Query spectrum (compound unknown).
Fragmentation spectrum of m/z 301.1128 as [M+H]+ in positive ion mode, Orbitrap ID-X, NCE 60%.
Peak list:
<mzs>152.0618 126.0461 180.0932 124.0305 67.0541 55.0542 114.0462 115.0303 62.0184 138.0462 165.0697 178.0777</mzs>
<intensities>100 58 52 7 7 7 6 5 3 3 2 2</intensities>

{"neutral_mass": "300.1056", "formula": "C12H17FN4O2S", "groups": "aniline nitrogen, sulfonamide, piperidine, pyrimidine, aryl fluoride", "smiles": "O=S(=O)(NC1CCCN(c2ncc(F)cn2)C1)C1CC1"}
